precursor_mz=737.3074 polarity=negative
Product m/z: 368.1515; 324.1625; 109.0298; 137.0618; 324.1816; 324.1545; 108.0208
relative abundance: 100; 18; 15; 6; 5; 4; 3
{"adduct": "[2M-H]-", "neutral_mass": "369.1576", "formula": "C21H23NO5", "fragments": "368.1515 C21H22NO5-, 324.1625 C20H22NO3-, 137.0618 C8H9O2-, 109.0298 C6H5O2-", "name": "4-[4-(2-ethoxyphenoxy)piperidine-1-carbonyl]benzoic acid", "smiles": "CCOc1ccccc1OC1CCN(C(=O)c2ccc(C(=O)O)cc2)CC1", "instrument": "Bruker timsTOF Pro 2", "collision_energy": "stepped 20/40/60 eV", "ccs": "272.6"}
